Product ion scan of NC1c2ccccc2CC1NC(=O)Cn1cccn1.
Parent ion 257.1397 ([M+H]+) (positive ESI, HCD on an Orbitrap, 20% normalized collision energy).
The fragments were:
81.045 <20%> "C4H5N2+"
129.070 <6%>
132.081 <8%> "C9H10N+"
144.081 <6%> "C10H10N+"
172.076 <2%> "C11H10NO+"
222.103 <20%> "C14H12N3+"
239.129 <2%> "C14H15N4+"
240.113 <100%> "C14H14N3O+"
